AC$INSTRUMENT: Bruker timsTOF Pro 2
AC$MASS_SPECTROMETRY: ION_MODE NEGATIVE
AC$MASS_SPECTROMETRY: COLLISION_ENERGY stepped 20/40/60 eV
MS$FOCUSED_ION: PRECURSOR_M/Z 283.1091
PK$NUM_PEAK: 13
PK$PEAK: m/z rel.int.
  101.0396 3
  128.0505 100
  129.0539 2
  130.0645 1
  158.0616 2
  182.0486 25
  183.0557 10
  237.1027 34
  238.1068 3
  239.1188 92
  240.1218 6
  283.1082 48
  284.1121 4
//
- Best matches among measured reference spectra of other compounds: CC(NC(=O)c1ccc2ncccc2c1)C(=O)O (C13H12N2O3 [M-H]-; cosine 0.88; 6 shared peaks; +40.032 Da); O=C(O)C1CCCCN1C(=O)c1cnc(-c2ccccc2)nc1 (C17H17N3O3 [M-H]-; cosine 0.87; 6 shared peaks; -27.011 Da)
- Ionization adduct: [M-H]-
- Formulas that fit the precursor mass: C16H16N2O3 (+1.0 ppm), C9H16N8OS (-1.4 ppm), C11H16F4N2O2 (+5.6 ppm), C16H16F4 (-8.6 ppm), C14H15F3N2O (+9.6 ppm); 32 CHNOPSFCl formulas within 10 ppm
- Determine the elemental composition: C16H16N2O3
- Annotate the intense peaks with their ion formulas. 239.1188 C15H15N2O-, 237.1027 C15H13N2O-, 182.0486 C11H6N2O-, 128.0505 C9H6N-
- What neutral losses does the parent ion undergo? CO2 (carbon dioxide) to 239.1188, CH2O2 (formic acid (or H2O + CO)) to 237.1027
- Enter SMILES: OC(=O)C(CC1CC1)NC(=O)c1cccc2cnccc12
